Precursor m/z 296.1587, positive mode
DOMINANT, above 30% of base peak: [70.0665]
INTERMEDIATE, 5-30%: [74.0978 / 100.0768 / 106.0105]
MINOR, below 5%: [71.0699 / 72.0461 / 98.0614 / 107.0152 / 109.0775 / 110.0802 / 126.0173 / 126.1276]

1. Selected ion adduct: [M+H]+
2. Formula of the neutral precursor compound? C12H20F3N3O2
3. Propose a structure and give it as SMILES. CCN(CC)C(=O)C1CCCN1C(=O)NCC(F)(F)F
4. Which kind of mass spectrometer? Bruker timsTOF Pro 2
5. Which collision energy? 60 eV
6. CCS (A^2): 163.3
